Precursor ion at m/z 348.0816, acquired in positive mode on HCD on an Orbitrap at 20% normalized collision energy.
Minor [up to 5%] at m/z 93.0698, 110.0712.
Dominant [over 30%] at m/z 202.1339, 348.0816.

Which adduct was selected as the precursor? [M+H]+. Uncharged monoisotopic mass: 347.0746. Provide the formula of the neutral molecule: C15H18BrN5. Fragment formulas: 202.1339 C12H16N3+. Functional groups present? piperidine, pyrrolidine, pyrazole, aryl bromide. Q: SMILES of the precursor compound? Cc1cncc(N2C3CCC2CC(n2cc(Br)cn2)C3)n1.
